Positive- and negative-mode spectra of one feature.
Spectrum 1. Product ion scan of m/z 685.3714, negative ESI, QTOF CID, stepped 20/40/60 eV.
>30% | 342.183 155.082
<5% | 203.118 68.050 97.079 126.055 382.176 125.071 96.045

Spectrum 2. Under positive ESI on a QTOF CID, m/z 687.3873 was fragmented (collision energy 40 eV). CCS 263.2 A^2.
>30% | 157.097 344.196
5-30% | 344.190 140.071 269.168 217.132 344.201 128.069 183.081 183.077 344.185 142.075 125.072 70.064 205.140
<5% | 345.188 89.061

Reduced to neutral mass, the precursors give 343.1893 from 685.3714 as [2M-H]-, 343.1900 from 687.3873 as [2M+H]+.
- What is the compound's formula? C19H25N3O3
- Assign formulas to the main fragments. from the [2M-H]- precursor, 342.183 C19H24N3O3-; 203.118 C12H15N2O-; 155.082 C7H11N2O2-; 126.055 C6H8NO2-; 68.050 C4H6N-
- Write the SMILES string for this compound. O=C1COC2(CCN(C(=O)NCC3CC(c4ccccc4)C3)CC2)N1
